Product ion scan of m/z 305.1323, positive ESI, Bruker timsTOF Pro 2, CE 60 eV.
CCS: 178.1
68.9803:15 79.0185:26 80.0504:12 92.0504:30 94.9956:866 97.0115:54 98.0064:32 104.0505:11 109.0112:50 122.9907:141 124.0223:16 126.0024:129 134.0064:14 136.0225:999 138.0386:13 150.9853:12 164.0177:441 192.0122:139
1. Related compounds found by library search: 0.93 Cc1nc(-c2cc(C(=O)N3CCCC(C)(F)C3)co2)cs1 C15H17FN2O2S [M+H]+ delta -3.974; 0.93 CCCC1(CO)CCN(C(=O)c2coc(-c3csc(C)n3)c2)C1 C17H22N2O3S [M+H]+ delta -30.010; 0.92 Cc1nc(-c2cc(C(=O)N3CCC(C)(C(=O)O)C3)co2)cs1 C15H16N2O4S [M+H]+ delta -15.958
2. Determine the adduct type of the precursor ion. [M+H]+
3. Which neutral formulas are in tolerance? C9H20N8S2 (-0.7 ppm), C16H20N2O2S (+1.6 ppm), C10H23Cl2FN4O (+5.7 ppm); 42 CHNOPSFCl formulas within 10 ppm
4. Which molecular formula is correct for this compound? C16H20N2O2S
5. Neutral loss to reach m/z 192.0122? C7H15N
6. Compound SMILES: Cc1nc(-c2cc(C(=O)N3CC(C(C)(C)C)C3)co2)cs1
7. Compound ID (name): 4-[4-(3-tert-butylazetidine-1-carbonyl)furan-2-yl]-2-methyl-1,3-thiazole
